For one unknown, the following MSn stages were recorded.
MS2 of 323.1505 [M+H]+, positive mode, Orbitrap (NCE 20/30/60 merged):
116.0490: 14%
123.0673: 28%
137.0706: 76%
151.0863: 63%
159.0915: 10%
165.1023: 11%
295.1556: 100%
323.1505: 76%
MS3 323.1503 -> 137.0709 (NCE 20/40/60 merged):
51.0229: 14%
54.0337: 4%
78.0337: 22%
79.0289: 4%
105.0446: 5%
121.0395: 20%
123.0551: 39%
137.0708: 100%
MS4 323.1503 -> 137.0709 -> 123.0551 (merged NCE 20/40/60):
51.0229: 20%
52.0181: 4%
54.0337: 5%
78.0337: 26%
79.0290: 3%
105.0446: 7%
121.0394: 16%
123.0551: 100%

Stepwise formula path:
C18H19N4O2+ -(C11H10N2O)-> C7H9N2O+ -(CH2)-> C6H7N2O+
- Top-ranked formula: C18H18N4O2
- Structure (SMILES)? COc1cc(N2CCN(Cc3cccc(C#N)c3)CC2=O)ccn1
